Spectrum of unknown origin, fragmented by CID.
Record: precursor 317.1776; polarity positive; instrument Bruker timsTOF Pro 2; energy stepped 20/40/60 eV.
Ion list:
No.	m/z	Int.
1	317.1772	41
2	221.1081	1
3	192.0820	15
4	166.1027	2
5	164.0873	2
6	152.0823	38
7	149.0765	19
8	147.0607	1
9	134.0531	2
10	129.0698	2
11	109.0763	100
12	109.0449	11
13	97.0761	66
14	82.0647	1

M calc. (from [M+H]+): 317.1776 - 1.0073 = 316.1703 Da
Candidates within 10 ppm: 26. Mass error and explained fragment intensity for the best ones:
C17H21FN4O +1.2 ppm, 99%
C14H22F2N4O2 -2.4 ppm, 93%
C14H25FN4OS -9.4 ppm, 93%
C17H21FN4O explains the most fragment signal, so it is taken as the formula (+1.2 ppm, 9 rings plus double bonds).
Interpreting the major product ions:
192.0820 C11H11FNO+, loss of C6H11N3
152.0823 C7H10N3O+, loss of C10H12FN
149.0765 C10H10F+, loss of C7H12N4O
109.0763 C6H9N2+, loss of C11H13FN2O
109.0449 C7H6F+, loss of C10H16N4O; fluorobenzyl
97.0761 C5H9N2+, loss of C12H13FN2O
Which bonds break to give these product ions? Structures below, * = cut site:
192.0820 *C(=O)N1CCCC1c1ccc(F)cc1
152.0823 *C(=O)NCc1cnn(C)c1C
149.0765 *CCCC(*)c1ccc(F)cc1
109.0763 *Cc1cnn(C)c1C
The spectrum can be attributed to N-[(1,5-dimethyl-1H-pyrazol-4-yl)methyl]-2-(4-fluorophenyl)pyrrolidine-1-carboxamide, C17H21FN4O, Cc1c(CNC(=O)N2CCCC2c2ccc(F)cc2)cnn1C.
